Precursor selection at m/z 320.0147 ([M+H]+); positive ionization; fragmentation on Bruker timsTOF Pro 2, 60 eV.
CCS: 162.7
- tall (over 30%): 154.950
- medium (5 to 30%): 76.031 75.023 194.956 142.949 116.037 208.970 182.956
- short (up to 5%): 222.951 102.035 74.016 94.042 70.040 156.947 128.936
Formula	C12H10BrN5O
Smiles	Brc1ccccc1-c1noc(CCn2cncn2)n1
Name	3-(2-bromophenyl)-5-[2-(1H-1,2,4-triazol-1-yl)ethyl]-1,2,4-oxadiazole
